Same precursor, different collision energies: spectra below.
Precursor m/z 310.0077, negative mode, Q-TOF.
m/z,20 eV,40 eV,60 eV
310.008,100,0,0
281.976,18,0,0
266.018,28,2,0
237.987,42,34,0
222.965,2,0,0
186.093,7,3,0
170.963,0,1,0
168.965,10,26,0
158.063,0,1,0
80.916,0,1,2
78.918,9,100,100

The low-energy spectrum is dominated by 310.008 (C13H13BrNO3-), the high-energy spectrum by 78.918 (Br-).
{"adduct": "[M-H]-", "fragments": "281.976 C11H9BrNO3-, 266.018 C12H13BrNO-, 237.987 C10H9BrNO-, 168.965 C7H6Br-, 78.918 Br-", "formula": "C13H14BrNO3", "smiles": "OC(=O)C1(NC(=O)c2ccc(Br)cc2C)CCC1"}
